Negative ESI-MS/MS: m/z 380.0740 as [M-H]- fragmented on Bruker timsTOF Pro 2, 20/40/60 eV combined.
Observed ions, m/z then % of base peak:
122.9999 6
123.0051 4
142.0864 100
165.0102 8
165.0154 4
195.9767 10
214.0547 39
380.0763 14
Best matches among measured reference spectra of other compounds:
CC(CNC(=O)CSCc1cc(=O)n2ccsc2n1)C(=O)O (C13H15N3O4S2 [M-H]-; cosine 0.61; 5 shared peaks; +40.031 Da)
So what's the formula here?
C16H19N3O4S2
Which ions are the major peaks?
214.0547 C9H12NO3S-, 142.0864 C7H12NO2-
Report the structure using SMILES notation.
CC1CCC(C(=O)O)CN1C(=O)CSCc1cc(=O)n2ccsc2n1
